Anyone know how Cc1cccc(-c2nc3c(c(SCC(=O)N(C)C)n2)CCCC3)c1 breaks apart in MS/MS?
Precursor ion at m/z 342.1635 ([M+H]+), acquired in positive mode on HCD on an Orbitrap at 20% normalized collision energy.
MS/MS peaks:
# mass/charge,I [%],assignment
102.0371,3,C4H8NS+
269.1109,5,C16H17N2S+
297.1058,18,C17H17N2OS+
342.1632,100,C19H24N3OS+
